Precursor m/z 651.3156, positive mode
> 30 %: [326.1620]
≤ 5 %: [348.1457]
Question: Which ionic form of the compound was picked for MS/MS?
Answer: [2M+H]+
Question: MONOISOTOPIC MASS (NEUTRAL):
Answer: 325.1539
Question: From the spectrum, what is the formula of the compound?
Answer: C17H19N5O2
Question: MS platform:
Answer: Bruker timsTOF Pro 2
Question: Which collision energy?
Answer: 20 eV
Question: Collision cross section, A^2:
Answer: 256.6
